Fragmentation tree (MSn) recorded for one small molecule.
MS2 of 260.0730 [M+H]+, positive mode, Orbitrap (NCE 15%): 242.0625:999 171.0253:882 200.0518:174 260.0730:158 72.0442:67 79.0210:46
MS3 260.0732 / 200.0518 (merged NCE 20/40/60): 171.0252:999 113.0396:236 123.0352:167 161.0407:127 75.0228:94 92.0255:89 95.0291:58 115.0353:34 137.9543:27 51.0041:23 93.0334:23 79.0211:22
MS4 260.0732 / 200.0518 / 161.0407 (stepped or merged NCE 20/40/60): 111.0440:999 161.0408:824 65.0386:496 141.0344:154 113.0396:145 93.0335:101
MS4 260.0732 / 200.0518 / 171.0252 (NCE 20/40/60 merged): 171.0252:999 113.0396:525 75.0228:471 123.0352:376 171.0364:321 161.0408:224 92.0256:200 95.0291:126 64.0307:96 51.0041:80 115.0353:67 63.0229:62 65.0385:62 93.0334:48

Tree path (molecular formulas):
C11H12F2NO4+, minus C2H4O2 gives C9H8F2NO2+, minus C2HN gives C7H7F2O2+
C11H12F2NO4+, minus C2H4O2 gives C9H8F2NO2+, minus CH3N gives C8H5F2O2+
{"formula": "C11H11F2NO4", "smiles": "O=C(O)CCNC(=O)c1cccc(OC(F)F)c1"}
